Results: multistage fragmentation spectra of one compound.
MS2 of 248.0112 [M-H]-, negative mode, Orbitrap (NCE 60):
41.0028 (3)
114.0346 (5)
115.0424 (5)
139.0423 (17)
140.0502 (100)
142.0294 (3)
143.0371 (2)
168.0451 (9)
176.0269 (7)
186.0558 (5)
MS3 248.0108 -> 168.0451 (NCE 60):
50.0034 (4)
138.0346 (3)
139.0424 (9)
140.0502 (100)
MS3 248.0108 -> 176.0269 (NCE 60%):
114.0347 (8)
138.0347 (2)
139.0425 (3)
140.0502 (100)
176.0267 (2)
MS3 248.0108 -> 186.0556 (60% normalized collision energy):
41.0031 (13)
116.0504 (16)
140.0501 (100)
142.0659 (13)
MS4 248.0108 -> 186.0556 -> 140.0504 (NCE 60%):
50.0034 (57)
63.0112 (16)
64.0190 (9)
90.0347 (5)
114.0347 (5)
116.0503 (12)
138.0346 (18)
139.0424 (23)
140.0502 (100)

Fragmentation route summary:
C12H7ClNO3- -(CHClO2)-> C11H6NO-
C12H7ClNO3- -(C2O3)-> C10H7ClN-
{"formula": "C12H8ClNO3", "smiles": "O=C(O)c1ccc(=O)n(-c2cccc(Cl)c2)c1"}
